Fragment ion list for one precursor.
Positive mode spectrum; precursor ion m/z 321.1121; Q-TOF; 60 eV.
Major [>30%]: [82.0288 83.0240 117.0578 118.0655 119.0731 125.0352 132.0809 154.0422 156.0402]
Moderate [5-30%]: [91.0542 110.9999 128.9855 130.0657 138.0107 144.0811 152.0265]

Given [M+H]+, one obtains M = 321.1121 - 1.0073 = 320.1048 Da.
formula_candidates=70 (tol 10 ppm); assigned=C15H17ClN4O2; error=+2.6 ppm; rdbe=9
Identify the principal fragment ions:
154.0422 C8H9ClN+, loss of C7H9N3O2
132.0809 C9H10N+, loss of C6H8ClN3O2
125.0352 C5H5N2O2+, loss of C10H13ClN2
119.0731 C8H9N+, loss of C7H9ClN3O2
118.0655 C8H8N+, loss of C7H10ClN3O2
117.0578 C8H7N+, loss of C7H11ClN3O2
110.9999 C6H4Cl+, loss of C9H14N4O2
83.0240 C3H3N2O+, loss of C12H15ClN2O
82.0288 C4H4NO+, loss of C11H14ClN3O
Fragment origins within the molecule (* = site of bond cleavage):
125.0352 *C(=O)Cc1nnc(C)o1
110.9999 *c1cccc(Cl)c1
83.0240 *c1nnc(C)o1
The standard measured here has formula C15H17ClN4O2 and structure c1ccc(Cl)cc1N1CCN(C(=O)Cc2nnc(C)o2)CC1.
